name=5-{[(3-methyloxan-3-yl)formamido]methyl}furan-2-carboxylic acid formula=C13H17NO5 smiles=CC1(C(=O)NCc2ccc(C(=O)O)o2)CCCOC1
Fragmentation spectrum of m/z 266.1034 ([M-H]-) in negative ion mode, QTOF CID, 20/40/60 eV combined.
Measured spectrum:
ions = [(94.030, 3), (96.046, 23), (107.050, 3), (112.077, 7), (141.092, 6), (142.089, 6), (166.083, 3), (166.089, 17), (222.114, 100), (266.104, 8)]
CCS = 171.1
